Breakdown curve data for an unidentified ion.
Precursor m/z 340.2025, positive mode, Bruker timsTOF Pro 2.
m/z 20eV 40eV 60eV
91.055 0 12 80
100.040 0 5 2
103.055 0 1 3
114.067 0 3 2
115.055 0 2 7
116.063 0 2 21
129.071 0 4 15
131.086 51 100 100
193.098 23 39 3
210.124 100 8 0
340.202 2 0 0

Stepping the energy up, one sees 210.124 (C10H16N3O2+) lose its lead to 131.086 (C10H11+).
1. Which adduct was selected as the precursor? [M+H]+
2. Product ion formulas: 210.124 C10H16N3O2+, 193.098 C10H13N2O2+, 131.086 C10H11+, 129.071 C10H9+, 116.063 C9H8+, 91.055 C7H7+
3. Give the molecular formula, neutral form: C20H25N3O2
4. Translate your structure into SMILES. O=C(CCc1nnc(C2CCCC2)o1)NC1CCCc2ccccc21
